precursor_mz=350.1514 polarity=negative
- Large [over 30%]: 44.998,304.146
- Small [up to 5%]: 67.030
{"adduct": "[M+HCOO]-", "formula": "C19H19N3O", "rdbe": "12", "groups": "amide, benzene ring, imidazole", "name": "N-[3-(1H-imidazol-1-yl)propyl][1,1'-biphenyl]-4-carboxamide", "smiles": "O=C(NCCCn1ccnc1)c1ccc(-c2ccccc2)cc1", "instrument": "Orbitrap ID-X", "collision_energy": "20% (normalized)"}
